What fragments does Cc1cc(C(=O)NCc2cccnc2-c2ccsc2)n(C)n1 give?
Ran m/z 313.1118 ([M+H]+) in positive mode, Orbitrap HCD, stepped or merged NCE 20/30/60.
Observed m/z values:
INTENSE (above 30% of base peak) | 174.0372 [C10H8NS+]; 313.1117 [C16H17N4OS+]
MODERATE (5-30%) | 123.0551 [C6H7N2O+]; 130.0648; 147.0261; 173.0294 [C10H7NS+]
FAINT (below 5%) | 141.0570; 162.0372 [C9H8NS+]; 192.0112
